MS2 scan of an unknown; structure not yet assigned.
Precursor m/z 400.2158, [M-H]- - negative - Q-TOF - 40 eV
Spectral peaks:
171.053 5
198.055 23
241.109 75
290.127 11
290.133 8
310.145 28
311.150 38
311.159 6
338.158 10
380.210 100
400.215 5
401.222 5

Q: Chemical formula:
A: C21H28FN5O2
Q: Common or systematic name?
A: N-{2-fluoro-5-[2-(2-methylpiperidin-1-yl)acetamido]phenyl}-1-(propan-2-yl)-1H-pyrazole-4-carboxamide
Q: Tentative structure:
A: CC1CCCCN1CC(=O)Nc1ccc(F)c(NC(=O)c2cnn(C(C)C)c2)c1
